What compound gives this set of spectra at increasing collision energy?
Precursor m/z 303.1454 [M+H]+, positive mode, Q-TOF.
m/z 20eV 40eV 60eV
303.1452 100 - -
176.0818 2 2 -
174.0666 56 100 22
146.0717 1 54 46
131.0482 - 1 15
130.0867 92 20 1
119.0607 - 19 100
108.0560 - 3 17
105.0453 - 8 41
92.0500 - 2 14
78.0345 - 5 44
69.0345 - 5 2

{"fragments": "174.0666 C9H8N3O+, 146.0717 C8H8N3+, 130.0867 C6H12NO2+, 92.0500 C6H6N+, 78.0345 C5H4N+", "formula": "C15H18N4O3", "smiles": "COC(=O)C1(C)CN(C(=O)c2cnc3cc(C)nn3c2C)C1"}
